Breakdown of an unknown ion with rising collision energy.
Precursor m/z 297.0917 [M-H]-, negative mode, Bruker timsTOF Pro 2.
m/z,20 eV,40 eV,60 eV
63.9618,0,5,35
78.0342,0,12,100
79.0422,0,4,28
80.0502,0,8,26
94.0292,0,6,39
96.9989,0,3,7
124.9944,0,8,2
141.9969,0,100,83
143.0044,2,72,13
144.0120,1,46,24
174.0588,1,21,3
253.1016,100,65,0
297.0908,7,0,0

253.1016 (C12H17N2O2S-) is most intense at low collision energy but is overtaken by 78.0342 (C5H4N-) at high collision energy.
Question: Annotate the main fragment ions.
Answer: 253.1016 C12H17N2O2S-, 174.0588 C7H12NO2S-, 144.0120 C5H6NO2S-, 143.0044 C5H5NO2S-, 141.9969 C5H4NO2S-, 94.0292 C5H4NO-, 80.0502 C5H6N-, 78.0342 C5H4N-
Question: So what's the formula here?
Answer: C13H18N2O4S
Question: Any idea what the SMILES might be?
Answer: c1(C(=O)O)cc(S(=O)(=O)N2CC3CCCC3C2)cn1C
Question: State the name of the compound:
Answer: 1-methyl-4-{octahydrocyclopenta[c]pyrrole-2-sulfonyl}-1H-pyrrole-2-carboxylic acid
